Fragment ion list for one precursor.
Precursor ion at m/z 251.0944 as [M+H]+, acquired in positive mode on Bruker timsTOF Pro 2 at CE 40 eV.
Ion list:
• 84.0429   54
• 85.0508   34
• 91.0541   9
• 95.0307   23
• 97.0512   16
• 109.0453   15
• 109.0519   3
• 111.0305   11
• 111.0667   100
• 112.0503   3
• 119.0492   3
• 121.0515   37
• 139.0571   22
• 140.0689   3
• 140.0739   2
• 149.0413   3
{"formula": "C11H11FN4O2", "smiles": "CC(Oc1cccc(F)c1)C(=O)Nc1nnc[nH]1"}
